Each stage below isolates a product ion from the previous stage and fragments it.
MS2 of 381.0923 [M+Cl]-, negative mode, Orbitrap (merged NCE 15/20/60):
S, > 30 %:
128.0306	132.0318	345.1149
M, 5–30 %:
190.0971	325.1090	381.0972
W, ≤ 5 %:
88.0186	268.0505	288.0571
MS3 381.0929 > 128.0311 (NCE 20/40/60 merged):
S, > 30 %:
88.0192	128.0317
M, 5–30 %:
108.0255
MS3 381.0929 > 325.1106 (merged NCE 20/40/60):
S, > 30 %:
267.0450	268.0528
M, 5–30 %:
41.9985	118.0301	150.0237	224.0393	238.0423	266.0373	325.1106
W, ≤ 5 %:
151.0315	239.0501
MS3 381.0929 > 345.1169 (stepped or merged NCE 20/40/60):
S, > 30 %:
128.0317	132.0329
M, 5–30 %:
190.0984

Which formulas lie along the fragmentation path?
C17H16ClF2N4O2- -(C11H12ClN3O2)-> C6H4F2N-
C17H16ClF2N4O2- -(ClFH2)-> C17H14FN4O2-
C17H16ClF2N4O2- -(ClH)-> C17H15F2N4O2-
1. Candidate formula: C17H16F2N4O2
2. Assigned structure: CN(C)Cc1noc2ccc(NC(=O)Nc3c(F)cccc3F)cc12
